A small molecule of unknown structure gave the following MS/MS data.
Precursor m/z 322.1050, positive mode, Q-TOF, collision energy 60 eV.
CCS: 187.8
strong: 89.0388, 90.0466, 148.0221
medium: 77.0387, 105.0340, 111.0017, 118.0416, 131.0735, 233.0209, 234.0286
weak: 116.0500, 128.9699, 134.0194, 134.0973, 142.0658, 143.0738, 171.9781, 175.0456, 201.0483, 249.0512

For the [M+H]+ case the neutral comes to 322.1050 - 1.0073 = 321.0977 Da.
My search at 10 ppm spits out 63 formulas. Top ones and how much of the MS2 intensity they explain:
C11H16FN3O7 +1.5 ppm, 99%
C15H19N3OS2 +2.4 ppm, 99%
C13H21FNO3PS +4.2 ppm, 100%
C15H19N3OS2 and C13H21FNO3PS tie on the fragments. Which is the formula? C15H19N3OS2 (+2.4 ppm, RDBE 8).
Annotated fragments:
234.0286 C11H10N2S2+, loss of C4H10NO
233.0209 C11H9N2S2+, loss of C4H11NO
131.0735 C9H9N+, loss of C6H11N2OS2
105.0340 C7H5O+, loss of C8H15N3S2; benzoyl
90.0466 C7H6+, loss of C8H14N3OS2
89.0388 C7H5+, loss of C8H15N3OS2
77.0387 C6H5+, loss of C9H15N3OS2; phenyl
Which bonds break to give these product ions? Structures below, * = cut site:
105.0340 *C(=O)c1ccc(*)cc1
90.0466 *Cc1ccc(*)cc1
89.0388 *Cc1ccc(*)cc1
77.0387 *c1ccc(*)cc1
Record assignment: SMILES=CSc1sc(NC(=O)c2ccc(CN(C)C)cc2)nc1C; formula=C15H19N3OS2
